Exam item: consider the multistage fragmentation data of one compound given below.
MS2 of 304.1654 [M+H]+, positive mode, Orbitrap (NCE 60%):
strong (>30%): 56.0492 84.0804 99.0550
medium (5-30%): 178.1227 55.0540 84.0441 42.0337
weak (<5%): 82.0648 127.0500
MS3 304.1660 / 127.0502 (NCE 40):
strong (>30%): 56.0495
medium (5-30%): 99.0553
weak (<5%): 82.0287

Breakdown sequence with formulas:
C16H22N3O3+, minus C11H15NO gives C5H7N2O2+
{"formula": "C16H21N3O3", "smiles": "NC(=O)NC1(C(=O)N2CCC(c3ccc(O)cc3)CC2)CC1"}
